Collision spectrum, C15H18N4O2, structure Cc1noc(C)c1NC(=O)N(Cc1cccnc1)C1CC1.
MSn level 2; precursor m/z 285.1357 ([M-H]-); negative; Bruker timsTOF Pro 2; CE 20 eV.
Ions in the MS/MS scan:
70.0306 9
78.0351 9 C5H4N-
98.0253 100
117.0451 12 C7H5N2-
138.0431 91 C6H6N2O2-
139.0507 11 C6H7N2O2-
147.0921 12 C9H11N2-
285.1362 12 C15H17N4O2-
CCS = 168.6
